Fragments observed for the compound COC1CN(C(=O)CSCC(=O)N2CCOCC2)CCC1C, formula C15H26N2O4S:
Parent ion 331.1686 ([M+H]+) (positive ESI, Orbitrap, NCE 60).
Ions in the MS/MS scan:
(56.0492,0.046) <C3H6N+>,(61.0103,0.077) <C2H5S+>,(69.0695,0.044) <C5H9+>,(86.0597,0.277) <C4H8NO+>,(88.0753,0.058) <C4H10NO+>,(96.0804,0.266) <C6H10N+>,(98.0961,0.206) <C6H12N+>,(99.0801,0.205) <C6H11O+>,(100.0753,1.000) <C5H10NO+>,(110.0961,0.035) <C7H12N+>,(128.1067,0.218) <C7H14NO+>,(142.0683,0.067) <C7H12NS+>,(142.1224,0.983) <C8H16NO+>,(169.1332,0.038),(174.0583,0.195) <C7H12NO2S+>,(216.1056,0.086) <C10H18NO2S+>.
